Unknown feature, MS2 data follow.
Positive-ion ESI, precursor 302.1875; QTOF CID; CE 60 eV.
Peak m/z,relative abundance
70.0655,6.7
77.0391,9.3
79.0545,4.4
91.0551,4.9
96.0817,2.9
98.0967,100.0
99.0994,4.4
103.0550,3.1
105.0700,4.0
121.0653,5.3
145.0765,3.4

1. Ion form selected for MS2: [M+H]+
2. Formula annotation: C17H23N3O2
3. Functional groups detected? tertiary amine; benzene ring
4. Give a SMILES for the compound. Cc1cc(C)cc(OCc2noc(CN(C)C3CCC3)n2)c1
5. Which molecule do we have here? N-({3-[(3,5-dimethylphenoxy)methyl]-1,2,4-oxadiazol-5-yl}methyl)-N-methylcyclobutanamine
